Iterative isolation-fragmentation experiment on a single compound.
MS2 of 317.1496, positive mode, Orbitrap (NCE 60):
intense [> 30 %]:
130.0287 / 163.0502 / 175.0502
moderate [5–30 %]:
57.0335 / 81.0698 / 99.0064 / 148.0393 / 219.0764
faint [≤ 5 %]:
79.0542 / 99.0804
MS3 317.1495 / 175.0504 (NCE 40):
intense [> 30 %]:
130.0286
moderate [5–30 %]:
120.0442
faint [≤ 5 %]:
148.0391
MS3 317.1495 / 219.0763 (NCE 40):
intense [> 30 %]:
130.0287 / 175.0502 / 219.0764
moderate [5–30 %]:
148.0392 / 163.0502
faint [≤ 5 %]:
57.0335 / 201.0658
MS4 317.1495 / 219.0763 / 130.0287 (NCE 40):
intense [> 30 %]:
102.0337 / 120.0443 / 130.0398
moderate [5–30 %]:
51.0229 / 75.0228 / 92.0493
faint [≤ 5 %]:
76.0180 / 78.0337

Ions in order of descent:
C17H21N2O4+, minus C8H14O2 gives C9H7N2O2+
C17H21N2O4+, minus C6H10O gives C11H11N2O3+
1. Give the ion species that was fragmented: [M+H]+
2. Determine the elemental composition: C17H20N2O4
3. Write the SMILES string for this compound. O=c1[nH]n(CC2COC3(CCCCC3)O2)c(=O)c2ccccc12
